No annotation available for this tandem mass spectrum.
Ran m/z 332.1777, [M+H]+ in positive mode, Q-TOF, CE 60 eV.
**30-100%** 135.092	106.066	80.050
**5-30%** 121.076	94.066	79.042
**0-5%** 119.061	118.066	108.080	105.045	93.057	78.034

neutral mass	331.1696
precursor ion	C18H23FN3O2+
fragments	121.076 C7H9N2+, 106.066 C7H8N+, 80.050 C5H6N+
formula	C18H22FN3O2
rdbe	9
groups	urea, benzene ring, pyridine, aryl fluoride
smiles	CC(CNC(=O)N(C)C(C)c1ccncc1)Oc1ccccc1F
name	1-[2-(2-fluorophenoxy)propyl]-3-methyl-3-[1-(pyridin-4-yl)ethyl]urea
